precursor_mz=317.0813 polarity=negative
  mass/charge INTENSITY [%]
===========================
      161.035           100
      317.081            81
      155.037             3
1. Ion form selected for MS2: [M-H]-
2. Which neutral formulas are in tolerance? C15H15ClN4O2 (+0.7 ppm), C8H15ClN10S (-1.5 ppm), C21H12F2O (+9.3 ppm), C18H11FN4O (-9.8 ppm); 76 CHNOPSFCl formulas within 10 ppm
3. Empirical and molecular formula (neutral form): C15H15ClN4O2
4. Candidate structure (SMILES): C(=O)(Nc1ccc(C(N)=O)cc1)c1nc(C(C)C)ncc1Cl
5. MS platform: Bruker timsTOF Pro 2
6. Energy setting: 20 eV
7. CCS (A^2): 191.8
